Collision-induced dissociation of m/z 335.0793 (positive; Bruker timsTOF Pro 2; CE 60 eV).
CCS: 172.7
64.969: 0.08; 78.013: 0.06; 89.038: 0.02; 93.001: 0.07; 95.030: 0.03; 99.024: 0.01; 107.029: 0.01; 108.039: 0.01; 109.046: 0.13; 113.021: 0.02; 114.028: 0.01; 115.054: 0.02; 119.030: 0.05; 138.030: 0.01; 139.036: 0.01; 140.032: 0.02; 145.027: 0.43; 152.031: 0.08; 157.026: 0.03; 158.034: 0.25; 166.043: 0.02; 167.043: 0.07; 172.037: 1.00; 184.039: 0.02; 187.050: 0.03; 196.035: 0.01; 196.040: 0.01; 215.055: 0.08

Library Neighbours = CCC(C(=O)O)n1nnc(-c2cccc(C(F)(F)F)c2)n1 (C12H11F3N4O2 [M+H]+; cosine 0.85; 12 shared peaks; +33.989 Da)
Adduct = [M+H]+
Formula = C12H13F3N4O2S
Groups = sulfone, benzene ring, trifluoromethyl
Smiles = CCS(=O)(=O)CCn1nnc(-c2cccc(C(F)(F)F)c2)n1
